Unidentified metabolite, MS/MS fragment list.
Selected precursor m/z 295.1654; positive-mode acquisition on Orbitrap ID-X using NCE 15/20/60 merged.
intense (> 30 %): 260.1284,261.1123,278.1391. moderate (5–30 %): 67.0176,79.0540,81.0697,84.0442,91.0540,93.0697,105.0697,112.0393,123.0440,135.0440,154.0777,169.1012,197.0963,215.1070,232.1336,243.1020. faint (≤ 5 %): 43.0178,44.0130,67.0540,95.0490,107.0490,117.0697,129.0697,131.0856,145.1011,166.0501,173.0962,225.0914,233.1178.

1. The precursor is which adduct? [M+NH4]+
2. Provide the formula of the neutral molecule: C15H19NO4
3. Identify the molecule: Pinthunamide
4. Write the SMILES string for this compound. CC(=CC(=O)CC12C(=O)OC3(C)CCC1CC32)C(N)=O
